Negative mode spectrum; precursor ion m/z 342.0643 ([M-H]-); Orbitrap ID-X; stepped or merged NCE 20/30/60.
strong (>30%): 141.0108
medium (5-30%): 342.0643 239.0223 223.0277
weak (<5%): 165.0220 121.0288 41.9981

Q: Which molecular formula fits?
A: C17H14ClN3O3
Q: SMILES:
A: Cc1cc(Cl)ccc1OCC(=O)Nc1nonc1-c1ccccc1
